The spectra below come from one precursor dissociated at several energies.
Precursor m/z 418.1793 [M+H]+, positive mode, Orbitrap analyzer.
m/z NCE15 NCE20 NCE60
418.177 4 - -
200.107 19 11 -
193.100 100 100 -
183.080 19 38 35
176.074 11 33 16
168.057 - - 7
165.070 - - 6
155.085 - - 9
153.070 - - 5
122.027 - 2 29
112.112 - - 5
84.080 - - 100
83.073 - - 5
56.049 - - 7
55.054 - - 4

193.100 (C7H17N2O2S+) dominates at low energy and 84.080 (C5H10N+) at high energy.
{"formula": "C21H27N3O4S", "smiles": "CCS(=O)(=O)N1CCC(NC(=O)NCc2cccc(Oc3ccccc3)c2)CC1"}
